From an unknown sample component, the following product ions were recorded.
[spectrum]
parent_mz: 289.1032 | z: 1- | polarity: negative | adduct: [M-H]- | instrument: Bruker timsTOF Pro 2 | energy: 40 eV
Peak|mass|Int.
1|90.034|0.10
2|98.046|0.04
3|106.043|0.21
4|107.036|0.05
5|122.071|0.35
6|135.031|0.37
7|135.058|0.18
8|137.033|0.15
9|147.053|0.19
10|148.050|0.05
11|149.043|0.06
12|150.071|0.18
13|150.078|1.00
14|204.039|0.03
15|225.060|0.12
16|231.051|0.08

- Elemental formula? C10H13F3N6O
- Top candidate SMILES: CC1=C(C(=O)NCCC(F)(F)F)Cn2nnnc2N1C
